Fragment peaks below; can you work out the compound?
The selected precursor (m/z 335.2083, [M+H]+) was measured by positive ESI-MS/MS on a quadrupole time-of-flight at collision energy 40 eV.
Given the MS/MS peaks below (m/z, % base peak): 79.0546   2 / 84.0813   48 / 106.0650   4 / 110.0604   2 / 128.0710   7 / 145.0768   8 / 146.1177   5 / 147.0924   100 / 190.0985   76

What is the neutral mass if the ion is [M+H]+? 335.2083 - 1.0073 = 334.2010 Da.
Elemental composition C17H26N4O3 (+1.6 ppm, RDBE 7), picked from 21 formulas within 10 ppm.
Assigned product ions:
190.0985 C10H12N3O+, loss of C7H15NO2
147.0924 C9H11N2+, loss of C8H16N2O3
145.0768 C9H9N2+, loss of C8H18N2O3
128.0710 C6H10NO2+, loss of C11H17N3O
84.0813 C5H10N+, loss of C12H17N3O3; tetrahydropyridinium (piperidine type)
Substructures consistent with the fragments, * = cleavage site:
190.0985 *C(=O)NC1CCc2nc(C)ncc2C1
147.0924 *C1CCc2nc(C)ncc2C1
145.0768 *C1CCc2nc(C)ncc2C1
128.0710 *OC1CCCN(C(*)=O)C1
Structure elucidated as Cc1ncc2c(n1)CCC(NC(=O)N1CCCC(OCCO)C1)C2; its formula is C17H26N4O3.
